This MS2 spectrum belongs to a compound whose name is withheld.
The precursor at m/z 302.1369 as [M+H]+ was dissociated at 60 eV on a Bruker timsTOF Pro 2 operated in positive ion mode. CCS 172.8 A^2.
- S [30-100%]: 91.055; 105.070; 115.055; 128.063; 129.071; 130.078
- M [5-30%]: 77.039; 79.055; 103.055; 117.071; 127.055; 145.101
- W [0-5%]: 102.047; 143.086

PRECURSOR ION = C15H19F3NO2+
FRAGMENTS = 145.101 C11H13+; 130.078 C10H10+; 127.055 C10H7+; 115.055 C9H7+; 77.039 C3H6FO+
FORMULA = C15H18F3NO2
NAME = N-[(1r,3r)-3-(2-methylphenyl)cyclobutyl]-2-(2,2,2-trifluoroethoxy)acetamide
SMILES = Cc1ccccc1C1CC(NC(=O)COCC(F)(F)F)C1
